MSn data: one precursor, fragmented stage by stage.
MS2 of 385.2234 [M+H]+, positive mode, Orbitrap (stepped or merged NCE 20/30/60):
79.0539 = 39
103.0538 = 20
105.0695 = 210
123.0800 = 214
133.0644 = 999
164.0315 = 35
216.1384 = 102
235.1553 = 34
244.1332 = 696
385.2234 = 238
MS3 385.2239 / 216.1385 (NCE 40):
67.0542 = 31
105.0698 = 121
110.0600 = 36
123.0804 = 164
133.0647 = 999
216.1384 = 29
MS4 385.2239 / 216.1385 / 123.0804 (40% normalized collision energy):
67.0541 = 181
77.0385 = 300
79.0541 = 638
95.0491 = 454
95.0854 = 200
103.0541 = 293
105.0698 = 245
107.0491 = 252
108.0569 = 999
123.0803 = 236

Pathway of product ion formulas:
C21H29N4O3+, minus C7H11N3O2 gives C14H18NO+
1. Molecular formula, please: C21H28N4O3
2. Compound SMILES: COCCn1ccc(NC(=O)C2CCCN(C(=O)c3cc(C)cc(C)c3)C2)n1
